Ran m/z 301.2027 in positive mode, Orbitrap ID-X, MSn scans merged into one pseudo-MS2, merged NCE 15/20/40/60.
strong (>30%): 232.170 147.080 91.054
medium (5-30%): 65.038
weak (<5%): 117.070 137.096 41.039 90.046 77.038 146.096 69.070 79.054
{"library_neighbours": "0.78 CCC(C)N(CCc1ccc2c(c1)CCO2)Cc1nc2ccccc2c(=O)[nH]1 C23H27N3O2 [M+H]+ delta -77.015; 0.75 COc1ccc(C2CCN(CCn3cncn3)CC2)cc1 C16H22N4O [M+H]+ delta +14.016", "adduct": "[M+H]+", "formula": "C17H24N4O", "fragments": "232.170 C15H22NO+, 147.080 C10H11O+, 117.070 C9H9+, 91.054 C7H7+, 65.038 C5H5+, 41.039 C3H5+", "smiles": "CCCc1ccc(C(=O)NC(Cn2ccnn2)C(C)C)cc1"}
